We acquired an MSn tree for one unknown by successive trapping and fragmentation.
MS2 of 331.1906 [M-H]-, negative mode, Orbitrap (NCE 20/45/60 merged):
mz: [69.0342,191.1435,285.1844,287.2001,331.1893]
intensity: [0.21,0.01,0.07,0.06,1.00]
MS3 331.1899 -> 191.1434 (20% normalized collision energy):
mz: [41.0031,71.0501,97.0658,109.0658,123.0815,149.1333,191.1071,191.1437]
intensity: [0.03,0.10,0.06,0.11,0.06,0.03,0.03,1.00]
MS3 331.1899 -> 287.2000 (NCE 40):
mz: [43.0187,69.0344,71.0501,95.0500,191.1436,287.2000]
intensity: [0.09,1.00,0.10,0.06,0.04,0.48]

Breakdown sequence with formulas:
C20H27O4- -(C7H8O3)-> C13H19O-
C20H27O4- -(CO2)-> C19H27O2-
- Chemical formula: C20H28O4
- What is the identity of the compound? 5-[2-(FURAN-3-YL)ETHYL]-8-HYDROXY-5,6,8A-TRIMETHYL-3,4,4A,6,7,8-HEXAHYDRONAPHTHALENE-1-CARBOXYLIC ACID
- Structure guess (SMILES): CC1CC(O)C2(C)C(C(=O)O)=CCCC2C1(C)CCc1ccoc1
